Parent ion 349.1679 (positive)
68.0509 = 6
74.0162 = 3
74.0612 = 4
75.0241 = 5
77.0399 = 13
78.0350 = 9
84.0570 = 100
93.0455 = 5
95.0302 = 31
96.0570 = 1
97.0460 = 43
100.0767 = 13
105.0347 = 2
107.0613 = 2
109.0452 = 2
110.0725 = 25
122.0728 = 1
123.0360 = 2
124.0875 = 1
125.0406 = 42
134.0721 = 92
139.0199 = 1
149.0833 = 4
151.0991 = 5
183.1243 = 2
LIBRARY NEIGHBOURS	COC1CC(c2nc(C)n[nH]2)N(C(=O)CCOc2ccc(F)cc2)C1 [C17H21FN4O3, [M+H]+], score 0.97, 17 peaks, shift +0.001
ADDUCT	[M+H]+
FORMULA	C17H21FN4O3
GROUPS	amide, methoxy, benzene ring, pyrrolidine, aryl fluoride
SMILES	COC1CC(c2nc(C)n[nH]2)N(C(=O)CCOc2ccccc2F)C1
INSTRUMENT	Bruker timsTOF Pro 2
COLLISION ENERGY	60 eV
CCS	175.8
